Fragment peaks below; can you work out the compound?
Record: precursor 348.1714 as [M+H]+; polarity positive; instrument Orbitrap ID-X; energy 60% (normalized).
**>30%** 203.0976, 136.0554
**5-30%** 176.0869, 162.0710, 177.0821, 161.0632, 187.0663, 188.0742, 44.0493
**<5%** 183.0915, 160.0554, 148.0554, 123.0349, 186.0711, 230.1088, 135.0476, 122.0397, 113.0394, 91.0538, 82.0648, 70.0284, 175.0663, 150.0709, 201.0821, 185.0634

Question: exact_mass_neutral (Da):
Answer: 347.1645
Question: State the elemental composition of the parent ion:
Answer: C18H23FN3O3+
Question: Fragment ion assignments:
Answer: 203.0976 C12H12FN2+, 188.0742 C11H9FN2+, 187.0663 C11H8FN2+, 183.0915 C12H11N2+, 177.0821 C10H10FN2+, 160.0554 C10H7FN+, 44.0493 C2H6N+
Question: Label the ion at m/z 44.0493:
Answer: C2H6N+
Question: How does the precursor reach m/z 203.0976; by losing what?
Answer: C6H11NO3
Question: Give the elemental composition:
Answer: C18H22FN3O3
Question: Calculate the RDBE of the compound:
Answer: 9
Question: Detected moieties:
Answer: amide; alcohol; benzene ring; pyrazole; aryl fluoride
Question: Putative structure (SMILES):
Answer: Cc1c(C(C)NC(=O)C2(O)CCOCC2)cnn1-c1ccc(F)cc1
